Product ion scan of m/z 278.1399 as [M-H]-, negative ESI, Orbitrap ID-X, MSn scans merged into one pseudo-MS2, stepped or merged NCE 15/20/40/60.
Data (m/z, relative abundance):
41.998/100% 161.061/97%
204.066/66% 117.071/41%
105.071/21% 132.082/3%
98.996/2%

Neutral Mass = 279.1471
Formula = C15H21NO4
Fragments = 204.066 C11H10NO3-; 161.061 C10H9O2-; 41.998 CNO-
Rdbe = 6
Smiles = Cc1ccc(CC(NC(=O)OC(C)(C)C)C(=O)O)cc1
